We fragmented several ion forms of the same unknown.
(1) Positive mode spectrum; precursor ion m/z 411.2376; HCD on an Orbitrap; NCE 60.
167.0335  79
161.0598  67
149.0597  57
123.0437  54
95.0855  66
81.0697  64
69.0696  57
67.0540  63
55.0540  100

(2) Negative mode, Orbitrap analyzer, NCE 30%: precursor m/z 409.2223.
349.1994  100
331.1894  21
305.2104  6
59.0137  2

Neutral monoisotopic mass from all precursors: 410.2303 from 411.2376 as [M+H]+; 410.2296 from 409.2223 as [M-H]-.
formula: C22H34O7
fragments: from the [M+H]+ precursor, 167.0335 C8H7O4+, 161.0598 C10H9O2+, 95.0855 C7H11+, 81.0697 C6H9+, 55.0540 C4H7+
np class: Shikimates and Phenylpropanoids / Phenolic acids (C6-C1) / Simple phenolic acids
smiles: CC(=O)OC(CCCCCCCCCC(C)O)Cc1cc(O)cc(O)c1C(=O)O
name: 2-[(2R,12S)-2-acetyloxy-12-hydroxytridecyl]-4,6-dihydroxybenzoic acid
